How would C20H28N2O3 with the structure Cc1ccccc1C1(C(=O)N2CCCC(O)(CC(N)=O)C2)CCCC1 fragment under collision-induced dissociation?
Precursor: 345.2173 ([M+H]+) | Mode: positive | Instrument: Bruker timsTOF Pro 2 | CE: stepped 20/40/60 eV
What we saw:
short, 0-5%	67.0544	77.0389	79.0540	82.0651
medium, 5-30%	96.0809	141.1027	345.2178
tall, 30-100%	105.0701	159.1172
Collision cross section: 178.4
